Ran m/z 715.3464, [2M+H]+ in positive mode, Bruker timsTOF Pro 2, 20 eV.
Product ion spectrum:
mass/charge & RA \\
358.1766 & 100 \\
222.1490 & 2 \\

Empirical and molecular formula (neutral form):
C19H23N3O4
Deduced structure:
CC1(C)CN(C(=O)c2cc(C(N)=O)c[nH]2)CC(COc2ccccc2)O1
Name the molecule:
5-[2,2-dimethyl-6-(phenoxymethyl)morpholine-4-carbonyl]-1H-pyrrole-3-carboxamide
